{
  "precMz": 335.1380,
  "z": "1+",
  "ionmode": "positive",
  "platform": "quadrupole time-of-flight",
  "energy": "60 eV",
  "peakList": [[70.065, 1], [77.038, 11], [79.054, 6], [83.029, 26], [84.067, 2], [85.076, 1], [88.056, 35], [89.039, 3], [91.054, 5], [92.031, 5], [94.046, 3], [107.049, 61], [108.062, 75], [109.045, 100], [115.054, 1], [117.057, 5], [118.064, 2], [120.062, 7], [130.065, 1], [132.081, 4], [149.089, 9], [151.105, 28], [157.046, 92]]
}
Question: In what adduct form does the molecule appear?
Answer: [M+H]+
Question: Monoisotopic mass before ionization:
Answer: 334.1304
Question: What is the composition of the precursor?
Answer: C15H19F4N2O2+
Question: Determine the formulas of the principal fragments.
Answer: 157.046 C8H7F2O+, 151.105 C6H13F2N2+, 109.045 C7H6F+, 108.062 C4H8F2N+, 107.049 C7H7O+, 88.056 C4H7FN+, 83.029 C5H4F+, 77.038 C6H5+
Question: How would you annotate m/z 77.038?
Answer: C6H5+
Question: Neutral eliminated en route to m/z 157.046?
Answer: C7H12F2N2O
Question: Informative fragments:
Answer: 91.054 = benzyl/tropylium, 77.038 = phenyl
Question: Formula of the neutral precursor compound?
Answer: C15H18F4N2O2
Question: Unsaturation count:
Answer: 6
Question: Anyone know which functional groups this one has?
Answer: amide; tertiary amine; benzene ring; piperazine
Question: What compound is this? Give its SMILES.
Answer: O=C(Cc1cccc(OC(F)F)c1)N1CCN(CC(F)F)CC1
